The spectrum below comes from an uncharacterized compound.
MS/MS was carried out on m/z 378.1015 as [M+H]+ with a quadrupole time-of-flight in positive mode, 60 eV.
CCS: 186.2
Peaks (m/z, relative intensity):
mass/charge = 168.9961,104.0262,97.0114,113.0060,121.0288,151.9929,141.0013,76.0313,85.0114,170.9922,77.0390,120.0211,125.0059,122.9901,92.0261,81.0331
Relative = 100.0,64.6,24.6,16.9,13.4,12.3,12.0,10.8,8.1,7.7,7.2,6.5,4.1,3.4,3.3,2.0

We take [M+H]+, so the intact neutral weighs 378.1015 - 1.0073 = 377.0942 Da.
Of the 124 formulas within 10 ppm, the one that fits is C18H19NO6S (+2.4 ppm, RDBE 10).
Sub-formulas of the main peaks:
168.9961 C7H5O3S+, loss of C11H15NO3
151.9929 C7H4O2S+, loss of C11H16NO4
141.0013 C6H5O2S+, loss of C12H15NO4
121.0288 C7H5O2+, loss of C11H15NO4S
113.0060 C5H5OS+, loss of C13H15NO5
104.0262 C7H4O+, loss of C11H16NO5S
97.0114 C5H5S+, loss of C13H15NO6
Observed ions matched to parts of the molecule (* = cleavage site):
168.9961 *C(=O)c1ccccc1S(*)(=O)=O
151.9929 *CS(=O)(=O)c1ccccc1*
141.0013 *c1ccccc1S(*)(=O)=O
104.0262 *C(=O)c1ccccc1*
Result: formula C18H19NO6S, SMILES CCS(=O)(=O)c1ccccc1C(=O)Nc1cccc(OCC(=O)OC)c1
